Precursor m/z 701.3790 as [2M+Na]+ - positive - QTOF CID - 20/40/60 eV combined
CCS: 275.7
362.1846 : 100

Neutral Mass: 339.1947
Formula: C20H25N3O2
Fragments: 362.1846 C20H25N3NaO2+
